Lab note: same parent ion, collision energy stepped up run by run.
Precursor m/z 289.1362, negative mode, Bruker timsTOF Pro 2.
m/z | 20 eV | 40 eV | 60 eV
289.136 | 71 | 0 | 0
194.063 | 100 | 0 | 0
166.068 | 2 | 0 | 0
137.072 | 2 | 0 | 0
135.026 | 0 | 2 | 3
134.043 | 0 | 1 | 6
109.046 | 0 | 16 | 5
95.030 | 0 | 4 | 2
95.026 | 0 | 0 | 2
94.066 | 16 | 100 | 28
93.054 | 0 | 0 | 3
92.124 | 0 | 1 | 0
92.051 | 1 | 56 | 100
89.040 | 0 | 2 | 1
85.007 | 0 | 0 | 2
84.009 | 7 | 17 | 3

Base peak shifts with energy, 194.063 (C10H9FNO2-) first, then 92.051 (C6H6N-) at the top of the ramp.
Adduct	[M-H]-
Fragments	194.063 C10H9FNO2-; 109.046 C7H6F-; 94.066 C6H8N-; 92.051 C6H6N-; 84.009 C3H2NO2-
Formula	C16H19FN2O2
Smiles	C1CCCC1(C#N)C(=O)NC(CO)Cc1ccc(F)cc1
